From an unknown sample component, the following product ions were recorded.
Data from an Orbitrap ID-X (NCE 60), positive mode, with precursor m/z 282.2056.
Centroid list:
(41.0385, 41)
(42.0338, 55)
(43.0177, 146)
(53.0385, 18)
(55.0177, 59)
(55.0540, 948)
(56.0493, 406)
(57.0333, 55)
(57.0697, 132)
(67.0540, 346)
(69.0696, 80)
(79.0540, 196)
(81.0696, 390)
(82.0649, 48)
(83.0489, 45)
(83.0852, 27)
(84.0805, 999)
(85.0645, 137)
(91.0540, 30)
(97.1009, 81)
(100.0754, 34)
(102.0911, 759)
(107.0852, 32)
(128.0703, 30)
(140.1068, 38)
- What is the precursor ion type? [M+H]+
- What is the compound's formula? C16H27NO3
- Structural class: N-acylpyrrolidines
- What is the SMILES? C(C=CC)CCCC(=O)C(C)C(=O)N1CCCC1CO
- Reported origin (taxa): Penicillium citrinum
